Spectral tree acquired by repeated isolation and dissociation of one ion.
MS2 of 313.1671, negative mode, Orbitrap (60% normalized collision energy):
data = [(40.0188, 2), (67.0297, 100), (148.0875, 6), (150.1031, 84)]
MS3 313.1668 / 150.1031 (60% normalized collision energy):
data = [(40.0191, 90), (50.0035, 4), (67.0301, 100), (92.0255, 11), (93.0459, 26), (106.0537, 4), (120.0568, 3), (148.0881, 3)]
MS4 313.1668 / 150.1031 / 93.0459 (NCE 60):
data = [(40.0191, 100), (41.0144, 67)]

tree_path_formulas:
C17H21N4O2-, minus C9H9NO2 gives C8H12N3-, minus C3H7N gives C5H5N2-
adduct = [M-H]-
formula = C17H22N4O2
smiles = COCc1cccc(NC(=O)N2CCCCC2c2ccn[nH]2)c1
